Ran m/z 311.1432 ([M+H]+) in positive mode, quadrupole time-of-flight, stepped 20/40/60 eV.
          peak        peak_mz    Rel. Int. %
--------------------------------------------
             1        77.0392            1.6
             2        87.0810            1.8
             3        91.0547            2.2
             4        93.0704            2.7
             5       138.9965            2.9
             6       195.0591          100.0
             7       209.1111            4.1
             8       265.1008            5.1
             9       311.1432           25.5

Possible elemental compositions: C15H22N2O3S (+2.6 ppm), C13H24F2N2S2 (+3.3 ppm), C12H18N6O4 (-9.8 ppm); 36 CHNOPSFCl formulas within 10 ppm. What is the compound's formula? C15H22N2O3S. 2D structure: CCOC(=O)C(C)(C)C(=O)Nc1nc2c(s1)CCCCC2.
